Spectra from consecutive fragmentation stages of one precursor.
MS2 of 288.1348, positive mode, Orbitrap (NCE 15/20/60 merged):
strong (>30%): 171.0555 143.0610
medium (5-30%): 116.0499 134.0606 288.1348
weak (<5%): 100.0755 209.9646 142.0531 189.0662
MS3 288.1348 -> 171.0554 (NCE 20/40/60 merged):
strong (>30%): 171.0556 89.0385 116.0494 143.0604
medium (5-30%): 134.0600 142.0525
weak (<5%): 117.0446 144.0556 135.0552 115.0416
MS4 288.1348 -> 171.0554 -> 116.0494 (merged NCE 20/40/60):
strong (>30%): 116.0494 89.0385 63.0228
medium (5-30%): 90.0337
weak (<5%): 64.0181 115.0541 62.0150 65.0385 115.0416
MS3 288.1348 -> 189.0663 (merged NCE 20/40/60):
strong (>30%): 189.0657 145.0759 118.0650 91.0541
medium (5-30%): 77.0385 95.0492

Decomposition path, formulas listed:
C15H18N3O3+ -(C5H11NO2)-> C10H7N2O+ -(C2HNO)-> C8H6N+
Precursor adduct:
[M+H]+
Which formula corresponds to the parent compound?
C15H17N3O3
Report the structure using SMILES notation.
O=C(O)CCCCNC(=O)c1ccc(-c2ccn[nH]2)cc1
